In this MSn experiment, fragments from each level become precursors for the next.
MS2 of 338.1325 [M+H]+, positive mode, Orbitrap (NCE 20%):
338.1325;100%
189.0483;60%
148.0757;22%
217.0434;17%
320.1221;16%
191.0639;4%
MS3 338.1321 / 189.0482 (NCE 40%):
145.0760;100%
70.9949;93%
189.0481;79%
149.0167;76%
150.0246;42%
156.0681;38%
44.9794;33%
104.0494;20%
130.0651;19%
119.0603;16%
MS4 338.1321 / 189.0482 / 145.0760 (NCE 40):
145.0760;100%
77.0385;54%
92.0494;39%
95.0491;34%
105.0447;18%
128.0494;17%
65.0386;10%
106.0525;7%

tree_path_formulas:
C19H20N3OS+, minus C9H11NO gives C10H9N2S+, minus CS gives C9H9N2+
- Chemical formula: C19H19N3OS
- SMILES: Cc1cccc(NC(=O)Cc2csc(Nc3ccccc3)n2)c1C
